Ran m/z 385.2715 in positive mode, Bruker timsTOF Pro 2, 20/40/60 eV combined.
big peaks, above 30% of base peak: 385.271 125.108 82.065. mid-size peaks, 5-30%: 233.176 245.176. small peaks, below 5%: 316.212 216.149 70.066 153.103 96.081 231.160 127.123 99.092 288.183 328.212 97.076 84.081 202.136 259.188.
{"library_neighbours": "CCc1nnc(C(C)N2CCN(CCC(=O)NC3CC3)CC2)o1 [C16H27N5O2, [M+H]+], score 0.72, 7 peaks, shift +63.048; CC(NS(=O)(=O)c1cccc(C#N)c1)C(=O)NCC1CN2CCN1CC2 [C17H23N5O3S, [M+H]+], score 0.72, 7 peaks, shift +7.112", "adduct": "[M+H]+", "neutral_mass": "384.2638", "formula": "C21H32N6O", "fragments": "233.176 C13H21N4+; 125.108 C7H13N2+; 82.065 C5H8N+", "groups": "amide, tertiary amine, piperidine, piperazine, pyrrolidine, pyrimidine", "smiles": "O=C(C1CN2CCCN1CC2)N1CCC(c2nccc(N3CCCC3)n2)CC1", "name": "6-{4-[4-(pyrrolidin-1-yl)pyrimidin-2-yl]piperidine-1-carbonyl}-1,5-diazabicyclo[3.2.2]nonane"}
